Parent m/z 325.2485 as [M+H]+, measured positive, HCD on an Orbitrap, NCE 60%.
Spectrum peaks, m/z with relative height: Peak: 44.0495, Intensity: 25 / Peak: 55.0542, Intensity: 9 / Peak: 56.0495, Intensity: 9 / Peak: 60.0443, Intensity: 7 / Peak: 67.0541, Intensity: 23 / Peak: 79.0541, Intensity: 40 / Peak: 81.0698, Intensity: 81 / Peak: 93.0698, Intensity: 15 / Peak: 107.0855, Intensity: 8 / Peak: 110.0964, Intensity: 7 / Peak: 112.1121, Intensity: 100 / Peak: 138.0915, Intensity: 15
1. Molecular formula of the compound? C18H32N2O3
2. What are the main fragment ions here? 138.0915 C8H12NO+; 112.1121 C7H14N+; 93.0698 C7H9+; 81.0698 C6H9+; 79.0541 C6H7+; 67.0541 C5H7+; 56.0495 C3H6N+; 44.0495 C2H6N+
3. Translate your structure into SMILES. N(C(=O)N(C)CC1(O)CCCC1)C1CCOC2(CCCCC2)C1
